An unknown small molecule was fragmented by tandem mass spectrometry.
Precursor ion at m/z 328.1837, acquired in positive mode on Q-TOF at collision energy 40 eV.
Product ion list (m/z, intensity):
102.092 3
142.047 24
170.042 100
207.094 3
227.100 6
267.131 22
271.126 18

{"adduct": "[M+H]+", "formula": "C16H23F2N3O2", "smiles": "CC1CN(C(=O)c2ccc(C(C)(F)F)nc2)CC(C)N1CCO", "name": "2-[(2R,6S)-4-[6-(1,1-difluoroethyl)pyridine-3-carbonyl]-2,6-dimethylpiperazin-1-yl]ethan-1-ol"}
